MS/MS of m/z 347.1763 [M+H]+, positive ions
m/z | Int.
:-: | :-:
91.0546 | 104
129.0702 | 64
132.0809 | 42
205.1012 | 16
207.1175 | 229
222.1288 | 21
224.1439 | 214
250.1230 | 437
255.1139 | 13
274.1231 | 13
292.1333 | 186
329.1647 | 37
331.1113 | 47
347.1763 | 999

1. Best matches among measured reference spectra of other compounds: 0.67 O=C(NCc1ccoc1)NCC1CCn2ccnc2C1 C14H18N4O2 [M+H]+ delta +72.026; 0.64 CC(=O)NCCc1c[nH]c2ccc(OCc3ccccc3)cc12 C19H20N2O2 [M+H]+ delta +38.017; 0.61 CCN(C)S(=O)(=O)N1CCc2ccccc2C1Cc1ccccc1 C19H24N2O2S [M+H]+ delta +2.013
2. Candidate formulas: C22H22N2O2 (+2.6 ppm), C17H22F4N2O (+6.3 ppm), C11H22N8O5 (-6.6 ppm); 55 CHNOPSFCl formulas within 10 ppm
3. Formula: C22H22N2O2
4. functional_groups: amide; benzene ring; alkyne
5. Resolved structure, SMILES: C#CCNC(=O)CC(=O)N1CCc2ccccc2C1Cc1ccccc1
6. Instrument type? Bruker timsTOF Pro 2
7. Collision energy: 20 eV
8. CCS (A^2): 179.7
